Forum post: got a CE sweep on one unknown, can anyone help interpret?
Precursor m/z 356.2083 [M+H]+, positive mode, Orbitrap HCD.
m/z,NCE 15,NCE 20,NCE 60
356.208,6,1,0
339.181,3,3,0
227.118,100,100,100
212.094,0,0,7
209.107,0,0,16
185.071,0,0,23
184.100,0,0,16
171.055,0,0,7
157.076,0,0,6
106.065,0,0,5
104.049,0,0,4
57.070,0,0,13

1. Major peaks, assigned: 227.118 C14H15N2O+; 209.107 C14H13N2+; 184.100 C12H12N2+; 57.070 C4H9+
2. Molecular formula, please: C19H25N5O2
3. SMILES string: CC(C)(C)c1nn(-c2ccccc2)cc1C(=O)NC1CCN(C(N)=O)C1
